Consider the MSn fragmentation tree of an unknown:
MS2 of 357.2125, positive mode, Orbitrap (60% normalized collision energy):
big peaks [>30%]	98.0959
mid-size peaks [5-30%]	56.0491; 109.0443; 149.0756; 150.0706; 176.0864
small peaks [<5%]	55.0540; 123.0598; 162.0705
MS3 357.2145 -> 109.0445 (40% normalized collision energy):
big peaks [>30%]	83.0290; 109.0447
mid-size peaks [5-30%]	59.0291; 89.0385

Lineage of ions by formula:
C22H27F2N2+ -(C15H21FN2)-> C7H6F+
- Which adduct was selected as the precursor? [M+H]+
- Give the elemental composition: C22H26F2N2
- Suggested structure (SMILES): Fc1ccc(C2CCCN(CCN3CCCC3)c3cc(F)ccc32)cc1
